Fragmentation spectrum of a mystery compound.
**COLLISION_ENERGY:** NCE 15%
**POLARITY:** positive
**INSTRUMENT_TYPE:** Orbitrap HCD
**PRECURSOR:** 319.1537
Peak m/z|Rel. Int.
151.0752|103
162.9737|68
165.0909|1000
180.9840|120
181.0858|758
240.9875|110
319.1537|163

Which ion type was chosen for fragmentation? [M+H]+
Which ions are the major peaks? 181.0858 C10H13O3+, 165.0909 C10H13O2+, 151.0752 C9H11O2+
State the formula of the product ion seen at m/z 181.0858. C10H13O3+
Proposed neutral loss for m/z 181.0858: C8H10O2
What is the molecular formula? C18H22O5
double_bond_equivalents: 8
Structural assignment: COc1ccc(CCc2cc(OC)c(O)c(OC)c2)cc1OC
What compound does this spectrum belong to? Chrysotoxine
